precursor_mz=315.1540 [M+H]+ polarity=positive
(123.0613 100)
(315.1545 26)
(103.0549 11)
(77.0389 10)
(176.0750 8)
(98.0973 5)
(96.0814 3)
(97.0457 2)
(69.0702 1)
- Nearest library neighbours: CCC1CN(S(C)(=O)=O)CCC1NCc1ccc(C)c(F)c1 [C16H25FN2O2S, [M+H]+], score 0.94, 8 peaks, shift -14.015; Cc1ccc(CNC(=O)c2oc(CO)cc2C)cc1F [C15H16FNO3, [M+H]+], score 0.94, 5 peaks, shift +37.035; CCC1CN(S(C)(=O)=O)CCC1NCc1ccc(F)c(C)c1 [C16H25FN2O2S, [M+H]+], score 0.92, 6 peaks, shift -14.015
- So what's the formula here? C15H23FN2O2S
- What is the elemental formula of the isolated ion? C15H24FN2O2S+
- What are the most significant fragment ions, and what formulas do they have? 176.0750 C7H14NO2S+, 123.0613 C8H8F+, 98.0973 C6H12N+, 77.0389 C6H5+
- Anything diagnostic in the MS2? 77.0389 = phenyl
- Structure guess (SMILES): Cc1ccc(CNC2CCN(S(C)(=O)=O)CC2C)cc1F
- Instrument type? Bruker timsTOF Pro 2
- CE: 20/40/60 eV combined
- Collision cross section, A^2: 171.5
